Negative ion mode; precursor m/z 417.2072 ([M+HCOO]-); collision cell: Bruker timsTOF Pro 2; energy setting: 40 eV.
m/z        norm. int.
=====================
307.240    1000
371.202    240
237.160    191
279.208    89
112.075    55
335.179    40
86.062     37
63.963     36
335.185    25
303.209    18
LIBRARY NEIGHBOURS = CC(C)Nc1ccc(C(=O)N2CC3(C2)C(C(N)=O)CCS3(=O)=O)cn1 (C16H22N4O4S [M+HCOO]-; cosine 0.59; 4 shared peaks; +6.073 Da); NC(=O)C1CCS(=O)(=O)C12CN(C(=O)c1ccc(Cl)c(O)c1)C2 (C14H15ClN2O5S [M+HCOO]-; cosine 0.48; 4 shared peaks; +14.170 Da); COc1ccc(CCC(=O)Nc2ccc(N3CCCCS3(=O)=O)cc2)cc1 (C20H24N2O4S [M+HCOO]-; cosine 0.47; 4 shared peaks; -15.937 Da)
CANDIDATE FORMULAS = C18H32N2O4S (+1.9 ppm), C13H33ClN6O2S (+4.2 ppm), C20H33ClO4 (+6.1 ppm), C22H24N6 (+7.4 ppm); 56 CHNOPSFCl formulas within 10 ppm
FORMULA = C18H32N2O4S
FRAGMENTS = 371.202 C18H31N2O4S-; 307.240 C18H31N2O2-; 279.208 C16H27N2O2-; 237.160 C13H21N2O2-; 112.075 C6H10NO-; 86.062 C4H8NO-; 63.963 O2S-
SMILES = CCCC(=O)NCC1CCC(CNC(=O)C2CCS(=O)(=O)CC2)CC1
